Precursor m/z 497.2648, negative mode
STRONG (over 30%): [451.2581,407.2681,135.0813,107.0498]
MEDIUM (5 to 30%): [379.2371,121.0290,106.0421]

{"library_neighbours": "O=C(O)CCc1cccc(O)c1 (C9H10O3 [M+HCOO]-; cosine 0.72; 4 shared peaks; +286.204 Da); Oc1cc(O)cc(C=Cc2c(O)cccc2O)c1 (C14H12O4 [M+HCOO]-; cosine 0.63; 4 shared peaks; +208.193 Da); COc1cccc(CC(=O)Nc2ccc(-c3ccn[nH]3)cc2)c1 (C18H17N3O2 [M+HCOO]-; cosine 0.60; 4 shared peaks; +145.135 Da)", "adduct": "[M+HCOO]-", "neutral_mass": "452.2675", "formula": "C27H36N2O4", "class": "Phenylpiperidines", "smiles": "CCOc1cc(CC(=O)NC(CC(C)C)c2ccccc2N2CCCCC2)ccc1C(=O)O", "name": "Repaglinide", "instrument": "Orbitrap ID-X, MSn scans merged into one pseudo-MS2", "collision_energy": "merged NCE 15/20/40/60"}
